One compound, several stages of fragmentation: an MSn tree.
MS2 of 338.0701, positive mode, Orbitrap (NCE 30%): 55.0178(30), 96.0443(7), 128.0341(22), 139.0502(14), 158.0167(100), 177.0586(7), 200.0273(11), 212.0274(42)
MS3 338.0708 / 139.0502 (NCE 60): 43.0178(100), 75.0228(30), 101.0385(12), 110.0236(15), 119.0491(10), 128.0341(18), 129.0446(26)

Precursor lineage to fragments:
C15H14ClFN3O3+, minus C9H7ClFNO gives C6H7N2O2+
Adduct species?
[M+H]+
Composition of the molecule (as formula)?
C15H13ClFN3O3
Enter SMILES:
Cc1cc(C(=O)N2CC(C(=O)Nc3ccc(F)c(Cl)c3)C2)no1
